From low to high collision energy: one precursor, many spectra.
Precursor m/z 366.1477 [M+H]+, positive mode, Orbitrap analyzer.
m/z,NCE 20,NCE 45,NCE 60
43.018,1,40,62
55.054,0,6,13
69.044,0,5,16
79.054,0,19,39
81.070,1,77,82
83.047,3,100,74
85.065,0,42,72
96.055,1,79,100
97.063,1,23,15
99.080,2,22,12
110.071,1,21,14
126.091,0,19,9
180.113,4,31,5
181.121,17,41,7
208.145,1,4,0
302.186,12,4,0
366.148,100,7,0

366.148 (C17H24N3O4S+) is most intense at low collision energy but is overtaken by 96.055 (C4H6N3+) at high collision energy.
- Which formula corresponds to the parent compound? C17H23N3O4S
- Structure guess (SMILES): O=S(=O)(CCOc1ccccc1)Nc1cnn(CC2CCCCO2)c1
